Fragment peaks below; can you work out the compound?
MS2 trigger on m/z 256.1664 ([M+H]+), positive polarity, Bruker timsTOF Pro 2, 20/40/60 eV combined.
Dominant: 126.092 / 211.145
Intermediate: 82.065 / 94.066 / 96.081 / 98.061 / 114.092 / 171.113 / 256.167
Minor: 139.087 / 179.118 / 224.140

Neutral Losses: CH3NO (formamide (or NH3 + CO)) to 211.145
Formula: C12H21N3O3
Smiles: COCC1(C(N)=O)CCCN1CC(=O)N1CCC1
Name: 1-[2-(azetidin-1-yl)-2-oxoethyl]-2-(methoxymethyl)pyrrolidine-2-carboxamide
